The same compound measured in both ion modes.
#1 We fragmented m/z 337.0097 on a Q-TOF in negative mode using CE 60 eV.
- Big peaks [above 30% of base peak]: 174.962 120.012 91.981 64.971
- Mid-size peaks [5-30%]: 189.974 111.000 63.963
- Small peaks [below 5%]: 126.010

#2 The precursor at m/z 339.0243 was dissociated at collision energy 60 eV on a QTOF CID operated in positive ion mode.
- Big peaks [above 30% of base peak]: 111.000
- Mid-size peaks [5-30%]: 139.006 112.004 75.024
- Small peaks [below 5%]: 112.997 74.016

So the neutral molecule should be 338.0170 from 337.0097 as [M-H]-, 338.0170 from 339.0243 as [M+H]+.
Elemental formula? C11H15ClN2O4S2. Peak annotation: from the [M+H]+ precursor, 111.000 C6H4Cl+, 75.024 C6H3+, 74.016 C6H2+. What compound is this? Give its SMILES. c1cc(Cl)cc(S(=O)(=O)NCCN2CCCS2(=O)=O)c1.
